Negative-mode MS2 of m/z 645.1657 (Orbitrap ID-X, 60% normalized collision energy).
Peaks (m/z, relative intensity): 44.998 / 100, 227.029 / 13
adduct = [M+HCOO]-
formula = C26H25F9N2O4
class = Hydroquinolines
smiles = CCOC(=O)N1c2ccc(C(F)(F)F)cc2C(N(Cc2cc(C(F)(F)F)cc(C(F)(F)F)c2)C(=O)OC)CC1CC
name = Torcetrapib
